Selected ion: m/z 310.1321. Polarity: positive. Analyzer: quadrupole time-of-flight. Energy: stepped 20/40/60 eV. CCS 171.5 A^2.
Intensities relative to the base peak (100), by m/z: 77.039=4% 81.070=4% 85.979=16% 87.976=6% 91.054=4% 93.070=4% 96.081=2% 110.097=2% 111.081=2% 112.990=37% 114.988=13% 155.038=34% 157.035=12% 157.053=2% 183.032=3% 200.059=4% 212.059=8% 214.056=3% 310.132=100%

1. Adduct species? [M+H]+
2. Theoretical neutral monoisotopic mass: 309.1244
3. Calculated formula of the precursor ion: C15H21ClN3O2+
4. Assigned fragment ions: 212.059 C9H11ClN3O+, 200.059 C8H11ClN3O+, 155.038 C7H8ClN2+, 112.990 C4H2ClN2+, 93.070 C7H9+, 91.054 C7H7+, 81.070 C6H9+, 77.039 C6H5+
5. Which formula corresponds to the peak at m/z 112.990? C4H2ClN2+
6. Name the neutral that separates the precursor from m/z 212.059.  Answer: C6H10O
7. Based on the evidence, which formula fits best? C15H20ClN3O2
8. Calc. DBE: 7
9. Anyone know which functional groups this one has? amide; pyrrolidine; pyrimidine; aryl chloride
10. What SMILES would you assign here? CC(C)c1ncc(Cl)c(C(=O)N2CCC3(CCOC3)C2)n1
